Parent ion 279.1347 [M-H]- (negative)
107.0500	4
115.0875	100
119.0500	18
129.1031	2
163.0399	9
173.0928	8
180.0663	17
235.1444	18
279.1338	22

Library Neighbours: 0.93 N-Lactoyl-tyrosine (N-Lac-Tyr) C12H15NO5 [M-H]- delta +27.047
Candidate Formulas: C12H22F2N2OS (-0.4 ppm), C14H20N2O4 (-1.2 ppm), C9H21ClN6O2 (+1.9 ppm), C14H26ClFS (-2.9 ppm), C15H21FN2S (+3.7 ppm); 6 CHNOPSFCl formulas within 5 ppm
Formula: C14H20N2O4
Fragments: 235.1444 C13H19N2O2-; 180.0663 C9H10NO3-; 173.0928 C7H13N2O3-; 163.0399 C9H7O3-; 119.0500 C8H7O-; 115.0875 C5H11N2O-; 107.0500 C7H7O-
Neutral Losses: CO2 (carbon dioxide) to 235.1444
Class: Carboxylic acids and derivatives / Amino acids, peptides, and analogues
Groups: carboxylic acid, amide, phenol, primary amine, benzene ring
Smiles: CC(C)C(N)C(=O)NC(Cc1ccc(O)cc1)C(=O)O
Name: Val-Tyr
Instrument: Orbitrap ID-X
Collision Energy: 30% (normalized)
